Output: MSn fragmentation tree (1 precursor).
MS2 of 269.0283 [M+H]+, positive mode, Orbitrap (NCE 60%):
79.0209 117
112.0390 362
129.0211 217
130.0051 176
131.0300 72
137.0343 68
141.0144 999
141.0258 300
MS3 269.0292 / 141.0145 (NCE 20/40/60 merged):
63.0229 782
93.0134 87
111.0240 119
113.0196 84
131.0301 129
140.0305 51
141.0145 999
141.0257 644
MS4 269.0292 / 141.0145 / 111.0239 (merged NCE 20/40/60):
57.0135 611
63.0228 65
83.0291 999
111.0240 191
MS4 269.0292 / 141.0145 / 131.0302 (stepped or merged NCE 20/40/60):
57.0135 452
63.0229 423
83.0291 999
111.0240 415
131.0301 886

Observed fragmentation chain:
C12H8ClF2N2O+, minus C5H5ClN2 gives C7H3F2O+
Question: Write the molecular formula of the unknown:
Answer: C12H7ClF2N2O
Question: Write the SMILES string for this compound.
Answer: O=C(Nc1ccc(Cl)nc1)c1ccc(F)c(F)c1
